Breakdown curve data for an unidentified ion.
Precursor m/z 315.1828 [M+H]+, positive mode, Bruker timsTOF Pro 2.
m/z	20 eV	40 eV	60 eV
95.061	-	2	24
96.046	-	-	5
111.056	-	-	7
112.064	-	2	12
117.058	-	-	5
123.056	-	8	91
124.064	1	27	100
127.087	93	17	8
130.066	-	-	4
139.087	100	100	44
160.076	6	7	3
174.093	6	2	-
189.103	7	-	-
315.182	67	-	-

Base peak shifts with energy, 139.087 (C7H11N2O+) first, then 124.064 (C6H8N2O+) at the top of the ramp.
fragments: 139.087 C7H11N2O+, 127.087 C6H11N2O+, 124.064 C6H8N2O+, 123.056 C6H7N2O+, 112.064 C5H8N2O+, 95.061 C5H7N2+
formula: C17H22N4O2
smiles: COc1c(CNC2CC(=O)N(c3ccccc3)C2)c(C)nn1C
